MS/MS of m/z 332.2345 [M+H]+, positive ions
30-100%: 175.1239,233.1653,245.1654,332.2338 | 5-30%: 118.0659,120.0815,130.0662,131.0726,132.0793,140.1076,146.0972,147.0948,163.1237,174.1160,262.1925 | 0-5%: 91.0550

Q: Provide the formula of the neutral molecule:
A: C19H29N3O2
Q: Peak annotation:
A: 245.1654 C15H21N2O+; 233.1653 C14H21N2O+; 175.1239 C11H15N2+
Q: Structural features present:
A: amide; aniline nitrogen; benzene ring; piperazine
Q: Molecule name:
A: N-{[2-(4-butanoylpiperazin-1-yl)phenyl]methyl}butanamide
Q: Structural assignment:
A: CCCC(=O)NCc1ccccc1N1CCN(C(=O)CCC)CC1
Q: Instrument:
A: Bruker timsTOF Pro 2
Q: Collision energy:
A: stepped 20/40/60 eV
Q: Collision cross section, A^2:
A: 184.3
